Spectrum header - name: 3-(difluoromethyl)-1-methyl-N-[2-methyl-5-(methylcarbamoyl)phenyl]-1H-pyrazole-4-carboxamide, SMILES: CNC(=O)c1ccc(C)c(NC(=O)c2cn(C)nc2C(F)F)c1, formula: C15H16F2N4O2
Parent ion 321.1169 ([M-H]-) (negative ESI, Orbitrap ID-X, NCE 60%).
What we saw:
M/Z	int
91.030	999
41.998	390
132.045	122
131.043	115
63.024	77
106.066	77
50.003	74
187.074	60
111.036	55
